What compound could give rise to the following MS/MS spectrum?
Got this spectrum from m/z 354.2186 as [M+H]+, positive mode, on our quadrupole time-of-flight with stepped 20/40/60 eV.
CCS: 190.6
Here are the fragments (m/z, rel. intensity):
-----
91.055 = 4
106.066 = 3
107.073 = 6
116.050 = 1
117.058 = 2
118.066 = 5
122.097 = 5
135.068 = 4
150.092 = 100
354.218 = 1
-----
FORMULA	C21H27N3O2
SMILES	COc1cc(C)c(CN2CCN(C(=O)Cc3ccccc3)CC2)c(C)n1
